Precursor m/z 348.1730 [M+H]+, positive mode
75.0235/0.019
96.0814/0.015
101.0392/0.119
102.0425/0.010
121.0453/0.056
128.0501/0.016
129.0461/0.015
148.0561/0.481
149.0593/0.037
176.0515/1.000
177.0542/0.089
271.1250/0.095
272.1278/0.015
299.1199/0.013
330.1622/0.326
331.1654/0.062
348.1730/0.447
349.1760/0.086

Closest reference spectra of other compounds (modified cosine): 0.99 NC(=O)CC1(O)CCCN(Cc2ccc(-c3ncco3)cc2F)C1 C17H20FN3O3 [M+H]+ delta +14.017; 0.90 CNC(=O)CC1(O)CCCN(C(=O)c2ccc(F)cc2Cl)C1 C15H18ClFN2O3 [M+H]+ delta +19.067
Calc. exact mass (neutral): 347.1645
Possible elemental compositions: C12H24F3N3O5 (-3.1 ppm), C18H22FN3O3 (+3.5 ppm), C14H28ClF2NO4 (-5.1 ppm); 51 CHNOPSFCl formulas within 10 ppm
Molecular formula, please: C18H22FN3O3
Assigned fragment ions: 330.1622 C18H21FN3O2+; 271.1250 C16H16FN2O+; 176.0515 C10H7FNO+; 148.0561 C9H7FN+; 121.0453 C8H6F+
Give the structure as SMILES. CNC(=O)CC1(O)CCCN(Cc2ccc(-c3ncco3)cc2F)C1
MS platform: Bruker timsTOF Pro 2
Which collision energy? stepped 20/40/60 eV
